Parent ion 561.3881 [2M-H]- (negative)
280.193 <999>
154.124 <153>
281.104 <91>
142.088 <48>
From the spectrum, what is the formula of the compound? C16H27NO3. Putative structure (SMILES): C1CC1CC(CNC(=O)C1CCCCCCC1)C(=O)O. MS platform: Bruker timsTOF Pro 2. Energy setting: 20/40/60 eV combined. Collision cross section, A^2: 240.5.
